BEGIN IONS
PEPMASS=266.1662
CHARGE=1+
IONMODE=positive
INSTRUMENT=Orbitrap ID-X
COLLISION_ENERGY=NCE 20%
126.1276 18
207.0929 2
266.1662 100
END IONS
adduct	[M+H]+
neutral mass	265.1590
candidate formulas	C14H20FN3O (-0.4 ppm), C16H24ClN (-3.0 ppm), C11H21F2N3O2 (-4.8 ppm); 4 CHNOPSFCl formulas within 5 ppm
formula	C14H20FN3O
precursor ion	C14H21FN3O+
fragments	126.1276 C8H16N+
smiles	CC(C)N1CCC(NC(=O)c2ccc(F)cn2)CC1
